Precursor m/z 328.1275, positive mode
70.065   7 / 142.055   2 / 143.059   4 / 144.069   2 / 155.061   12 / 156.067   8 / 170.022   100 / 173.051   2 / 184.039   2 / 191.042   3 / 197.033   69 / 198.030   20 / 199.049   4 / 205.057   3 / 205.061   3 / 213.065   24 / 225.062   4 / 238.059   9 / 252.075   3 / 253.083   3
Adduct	[M+H]+
Candidate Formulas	C10H14FN9O3 (-0.4 ppm), C15H16F3N3O2 (+2.3 ppm), C13H24F2NO2PS (-9.5 ppm); 52 CHNOPSFCl formulas within 10 ppm
Formula	C15H16F3N3O2
Fragments	213.065 C10H8F3N2+, 197.033 C9H4F3N2+, 170.022 C8H3F3N+
Smiles	COCC(=O)N1CCN(c2ccc(C#N)c(C(F)(F)F)c2)CC1
Name	4-[4-(2-methoxyacetyl)piperazin-1-yl]-2-(trifluoromethyl)benzonitrile
Instrument	Bruker timsTOF Pro 2
Collision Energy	60 eV
Ccs	179.5
